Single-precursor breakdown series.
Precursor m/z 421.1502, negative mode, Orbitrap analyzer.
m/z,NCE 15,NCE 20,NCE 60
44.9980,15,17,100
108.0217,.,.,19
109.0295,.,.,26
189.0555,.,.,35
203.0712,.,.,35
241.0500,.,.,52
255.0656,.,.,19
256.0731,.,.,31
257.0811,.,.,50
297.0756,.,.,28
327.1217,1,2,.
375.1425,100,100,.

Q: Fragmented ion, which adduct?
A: [M+HCOO]-
Q: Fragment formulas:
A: 297.0756 C17H13O5-, 257.0811 C15H13O4-, 256.0731 C15H12O4-, 255.0656 C15H11O4-, 241.0500 C14H9O4-, 203.0712 C12H11O3-, 189.0555 C11H9O3-, 109.0295 C6H5O2-
Q: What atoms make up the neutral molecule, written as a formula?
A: C20H24O7
Q: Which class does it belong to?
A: 9,9p-dihydroxyaryltetralin lignans
Q: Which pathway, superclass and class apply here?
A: Shikimates and Phenylpropanoids > Lignans > Arylnaphthalene and aryltetralin lignans
Q: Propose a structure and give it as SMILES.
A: COc1cc(C2c3cc(O)c(OC)cc3CC(O)(CO)C2CO)ccc1O
Q: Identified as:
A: Cycloolivil
